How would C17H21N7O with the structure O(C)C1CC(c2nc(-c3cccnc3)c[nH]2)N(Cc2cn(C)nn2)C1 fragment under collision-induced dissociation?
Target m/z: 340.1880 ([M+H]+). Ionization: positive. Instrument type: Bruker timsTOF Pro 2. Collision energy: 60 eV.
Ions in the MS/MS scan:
strong (>30%): 68.0498 [C4H6N+] 119.0610 [C7H7N2+] 135.0921 [C8H11N2+] 146.0720 [C8H8N3+] 196.0877 [C12H10N3+]
medium (5-30%): 92.0500 [C6H6N+] 94.0656 [C6H8N+] 95.0610 [C5H7N2+] 100.0759 [C5H10NO+] 120.0681 [C7H8N2+] 121.0760 [C7H9N2+] 184.0871 [C11H10N3+]
